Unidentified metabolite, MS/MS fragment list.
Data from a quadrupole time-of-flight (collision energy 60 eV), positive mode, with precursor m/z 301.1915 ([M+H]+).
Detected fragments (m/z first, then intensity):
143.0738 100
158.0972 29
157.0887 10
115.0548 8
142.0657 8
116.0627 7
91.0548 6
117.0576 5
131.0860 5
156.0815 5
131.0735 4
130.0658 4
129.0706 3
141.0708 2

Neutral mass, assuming [M+H]+: 301.1915 - 1.0073 = 300.1842 Da.
Formula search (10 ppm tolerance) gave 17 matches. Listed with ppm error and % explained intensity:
C9H26FN6O2P +1.1 ppm, 36%
C18H24N2O2 +1.5 ppm, 95%
C11H21FN8O +6.6 ppm, 70%
Consensus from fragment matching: C18H24N2O2 (+1.5 ppm error, RDBE 8).
Fragment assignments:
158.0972 C11H12N+, loss of C7H13NO2
157.0887 C11H11N+, loss of C7H14NO2
143.0738 C10H9N+, loss of C8H16NO2
142.0657 C10H8N+, loss of C8H17NO2
115.0548 C9H7+, loss of C9H18N2O2
Top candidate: 2-(1-methoxycyclobutyl)-N-[2-(7-methyl-1H-indol-3-yl)ethyl]acetamide, C18H24N2O2, SMILES COC1(CC(=O)NCCc2c[nH]c3c(C)cccc23)CCC1
